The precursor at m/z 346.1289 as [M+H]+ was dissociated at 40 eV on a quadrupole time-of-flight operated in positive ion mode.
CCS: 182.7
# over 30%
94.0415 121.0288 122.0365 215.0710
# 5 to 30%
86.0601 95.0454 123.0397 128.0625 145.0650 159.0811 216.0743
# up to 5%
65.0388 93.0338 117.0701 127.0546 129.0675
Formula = C18H19NO6
Fragments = 215.0710 C13H11O3+; 159.0811 C11H11O+; 145.0650 C10H9O+; 128.0625 C10H8+; 122.0365 C7H6O2+; 121.0288 C7H5O2+; 94.0415 C6H6O+; 86.0601 C4H8NO+
Groups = carboxylic acid, amide, benzene ring, morpholine, furan
Smiles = Cc1oc(C(=O)N2CCOCC2C(=O)O)cc1COc1ccccc1
